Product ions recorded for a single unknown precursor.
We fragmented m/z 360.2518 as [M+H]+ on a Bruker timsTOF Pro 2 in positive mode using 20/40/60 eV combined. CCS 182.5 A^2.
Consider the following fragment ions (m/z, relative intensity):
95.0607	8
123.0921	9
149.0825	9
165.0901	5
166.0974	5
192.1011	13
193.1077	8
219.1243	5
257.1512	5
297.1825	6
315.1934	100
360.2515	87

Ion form [M+H]+; neutral M computed as 360.2518 - 1.0073 = 359.2445.
Filtering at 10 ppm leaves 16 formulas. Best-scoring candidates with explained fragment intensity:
C16H34N5O2P -1.4 ppm, 87%
C20H32F3NO +2.6 ppm, 87%
C18H29N7O +3.2 ppm, 97%
C17H33N3O5 +7.0 ppm, 83%
Formula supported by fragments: C18H29N7O, +3.2 ppm, RDBE 8.
So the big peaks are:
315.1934 C16H23N6O+, loss of dimethylamine or ethylamine (C2H7N)
297.1825 C16H21N6+, loss of C2H9NO
257.1512 C13H17N6+, loss of C5H13NO
219.1243 C11H15N4O+, loss of C7H15N3
193.1077 C9H13N4O+, loss of C9H17N3
166.0974 C8H12N3O+, loss of C10H18N4
149.0825 C7H9N4+, loss of C11H21N3O
123.0921 C7H11N2+, loss of C11H19N5O
95.0607 C5H7N2+, loss of C13H23N5O
Our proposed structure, CN(C)CC1CC(O)CN1c1cc(NCCCc2ccnn2C)ncn1, matches the formula C18H29N7O.
